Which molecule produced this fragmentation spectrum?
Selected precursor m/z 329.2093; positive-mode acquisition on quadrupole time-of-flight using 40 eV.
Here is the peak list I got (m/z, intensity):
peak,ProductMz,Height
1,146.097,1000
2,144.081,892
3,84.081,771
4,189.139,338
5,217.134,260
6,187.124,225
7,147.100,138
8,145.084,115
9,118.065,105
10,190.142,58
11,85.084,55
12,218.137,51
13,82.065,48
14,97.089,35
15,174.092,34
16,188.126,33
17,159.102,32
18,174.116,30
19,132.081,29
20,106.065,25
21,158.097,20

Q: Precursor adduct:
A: [M+H]+
Q: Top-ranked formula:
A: C17H24N6O
Q: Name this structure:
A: 3-{methyl[(1-propyl-1H-1,2,3,4-tetrazol-5-yl)methyl]amino}-1-phenylpiperidin-2-one
Q: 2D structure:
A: CCCn1nnnc1CN(C)C1CCCN(c2ccccc2)C1=O
